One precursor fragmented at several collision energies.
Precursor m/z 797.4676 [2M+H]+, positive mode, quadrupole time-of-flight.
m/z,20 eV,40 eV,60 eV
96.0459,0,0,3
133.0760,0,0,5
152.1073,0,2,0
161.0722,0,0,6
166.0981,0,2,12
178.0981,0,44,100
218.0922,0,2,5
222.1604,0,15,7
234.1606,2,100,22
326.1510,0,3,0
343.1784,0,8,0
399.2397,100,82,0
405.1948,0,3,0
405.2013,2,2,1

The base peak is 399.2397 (C22H31N4O3+) when the collision energy is low and 178.0981 (C9H12N3O+) when it is high.
fragments	399.2397 C22H31N4O3+, 234.1606 C13H20N3O+, 222.1604 C12H20N3O+, 178.0981 C9H12N3O+, 166.0981 C8H12N3O+
formula	C22H30N4O3
smiles	Cc1ccccc1OCC(=O)NCC1CC(=O)N(C(C)(C)C)C1c1cnn(C)c1
